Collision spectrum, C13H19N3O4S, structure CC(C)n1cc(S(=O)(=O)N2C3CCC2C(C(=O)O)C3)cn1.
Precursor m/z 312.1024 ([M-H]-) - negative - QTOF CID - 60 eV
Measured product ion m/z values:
63.9619 3 O2S-
67.0291 7 C3H3N2-
77.9646 35 NO2S-
77.9777 5
93.0458 8 C5H5N2-
94.0656 13 C6H8N-
102.9734 25
109.0762 100 C6H9N2-
117.9829 8
118.9909 4
129.9836 13 C3H2N2O2S-
140.0715 18 C7H10NO2-
172.0187 4 C5H6N3O2S-
173.0387 16 C6H9N2O2S-
199.0550 4 C8H11N2O2S-
214.0679 9
